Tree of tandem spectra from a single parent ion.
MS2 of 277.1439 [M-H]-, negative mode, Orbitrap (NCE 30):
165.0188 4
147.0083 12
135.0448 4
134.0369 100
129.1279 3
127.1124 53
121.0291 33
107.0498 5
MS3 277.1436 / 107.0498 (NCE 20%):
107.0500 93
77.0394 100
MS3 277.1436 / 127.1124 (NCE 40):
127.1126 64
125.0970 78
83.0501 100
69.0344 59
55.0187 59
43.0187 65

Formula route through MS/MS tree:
C16H21O4-, minus C9H14O3 gives C7H7O-
C16H21O4-, minus C8H6O3 gives C8H15O-
Elemental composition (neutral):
C16H22O4
Compound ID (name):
2-[(2~{S})-2-ethylhexoxy]carbonylbenzoic acid
Resolved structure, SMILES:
CCCCC(CC)COC(=O)c1ccccc1C(=O)O
